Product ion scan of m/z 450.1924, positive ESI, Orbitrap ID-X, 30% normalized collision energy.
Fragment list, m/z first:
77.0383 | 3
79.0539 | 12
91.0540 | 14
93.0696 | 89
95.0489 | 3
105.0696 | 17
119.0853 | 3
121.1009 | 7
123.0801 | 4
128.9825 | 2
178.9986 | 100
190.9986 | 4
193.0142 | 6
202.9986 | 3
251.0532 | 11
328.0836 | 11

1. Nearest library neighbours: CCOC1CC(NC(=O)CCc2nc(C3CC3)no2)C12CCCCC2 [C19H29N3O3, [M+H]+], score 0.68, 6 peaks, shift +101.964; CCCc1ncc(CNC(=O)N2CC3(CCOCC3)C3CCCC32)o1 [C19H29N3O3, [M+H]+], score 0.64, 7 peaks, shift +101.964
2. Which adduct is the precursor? [M+H]+
3. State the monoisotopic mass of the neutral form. 449.1847
4. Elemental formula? C27H31NOS2
5. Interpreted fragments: 178.9986 C9H7S2+, 105.0696 C8H9+, 93.0696 C7H9+
6. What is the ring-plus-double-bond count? 13
7. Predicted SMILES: CCN(CC=CC#CC(C)(C)C)Cc1cccc(OCc2cc(-c3ccsc3)cs2)c1
